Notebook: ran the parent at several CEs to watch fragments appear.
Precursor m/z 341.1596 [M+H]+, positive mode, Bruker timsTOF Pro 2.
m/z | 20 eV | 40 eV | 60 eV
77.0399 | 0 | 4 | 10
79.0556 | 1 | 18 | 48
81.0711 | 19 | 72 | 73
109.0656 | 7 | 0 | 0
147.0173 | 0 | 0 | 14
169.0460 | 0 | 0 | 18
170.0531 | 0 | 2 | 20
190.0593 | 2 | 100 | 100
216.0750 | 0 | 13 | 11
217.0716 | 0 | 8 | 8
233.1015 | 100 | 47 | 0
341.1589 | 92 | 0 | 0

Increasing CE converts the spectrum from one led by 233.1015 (C9H12F3N4+) to one led by 190.0593 (C7H7F3N3+).
Formula: C16H19F3N4O
Smiles: O=C(C1CC=CCC1)N1CCN(c2nccc(C(F)(F)F)n2)CC1
Name: 2-[4-(cyclohex-3-ene-1-carbonyl)piperazin-1-yl]-4-(trifluoromethyl)pyrimidine
